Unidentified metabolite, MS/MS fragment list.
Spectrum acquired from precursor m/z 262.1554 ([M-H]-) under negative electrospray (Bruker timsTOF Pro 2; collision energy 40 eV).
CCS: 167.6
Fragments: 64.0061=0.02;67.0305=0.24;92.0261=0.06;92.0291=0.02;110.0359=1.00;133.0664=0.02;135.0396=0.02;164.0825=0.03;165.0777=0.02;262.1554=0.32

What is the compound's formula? C14H21N3O2
Connectivity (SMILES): O=C(NCC1CCC2(CCCCC2)O1)c1cc[nH]n1
